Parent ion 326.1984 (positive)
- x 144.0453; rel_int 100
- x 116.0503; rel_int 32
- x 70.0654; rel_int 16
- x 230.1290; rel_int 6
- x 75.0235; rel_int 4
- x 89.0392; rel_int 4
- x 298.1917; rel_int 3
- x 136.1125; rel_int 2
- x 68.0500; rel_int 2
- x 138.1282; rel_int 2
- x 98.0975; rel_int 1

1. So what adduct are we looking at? [M+H]+
2. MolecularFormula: C18H23N5O
3. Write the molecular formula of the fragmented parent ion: C18H24N5O+
4. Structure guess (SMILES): C1CN(C2CCCC2)CC1NC(=O)c1cccc(-n2ccnn2)c1
5. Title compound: N-(1-cyclopentylpyrrolidin-3-yl)-3-(1H-1,2,3-triazol-1-yl)benzamide
6. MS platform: Bruker timsTOF Pro 2
7. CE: 40 eV
8. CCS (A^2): 186.7
